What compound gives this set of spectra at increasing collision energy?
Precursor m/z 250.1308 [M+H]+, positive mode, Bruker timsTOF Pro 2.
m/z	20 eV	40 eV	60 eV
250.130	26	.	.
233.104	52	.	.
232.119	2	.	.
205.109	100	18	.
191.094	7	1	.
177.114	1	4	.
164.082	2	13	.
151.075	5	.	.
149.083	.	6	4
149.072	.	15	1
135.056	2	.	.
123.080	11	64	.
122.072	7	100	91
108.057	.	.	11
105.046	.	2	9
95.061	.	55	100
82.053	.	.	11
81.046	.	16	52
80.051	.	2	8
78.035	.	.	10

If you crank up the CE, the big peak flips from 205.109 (C10H13N4O+) to 95.061 (C5H7N2+).
{"fragments": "233.104 C11H13N4O2+; 205.109 C10H13N4O+; 122.072 C6H8N3+; 108.057 C5H6N3+; 95.061 C5H7N2+; 82.053 C4H6N2+; 81.046 C4H5N2+", "formula": "C11H15N5O2", "smiles": "CNc1nc(C)cc(C(=O)NC2(C(N)=O)CC2)n1", "name": "N-(1-carbamoylcyclopropyl)-6-methyl-2-(methylamino)pyrimidine-4-carboxamide"}
